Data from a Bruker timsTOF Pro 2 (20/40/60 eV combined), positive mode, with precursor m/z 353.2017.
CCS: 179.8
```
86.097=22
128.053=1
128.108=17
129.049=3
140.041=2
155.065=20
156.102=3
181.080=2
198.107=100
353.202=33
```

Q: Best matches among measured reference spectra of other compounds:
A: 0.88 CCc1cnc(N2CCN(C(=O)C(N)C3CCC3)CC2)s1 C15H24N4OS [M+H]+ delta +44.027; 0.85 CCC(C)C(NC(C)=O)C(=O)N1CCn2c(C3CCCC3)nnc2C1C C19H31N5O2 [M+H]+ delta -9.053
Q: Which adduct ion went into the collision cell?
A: [M+H]+
Q: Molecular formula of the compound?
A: C17H28N4O2S
Q: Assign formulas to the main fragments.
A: 198.107 C9H16N3S+, 155.065 C7H11N2S+, 86.097 C5H12N+
Q: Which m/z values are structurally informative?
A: 86.097 = leucine/isoleucine immonium
Q: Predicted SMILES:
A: CCc1cnc(N2CCN(C(=O)C(NC(C)=O)C(C)CC)CC2)s1
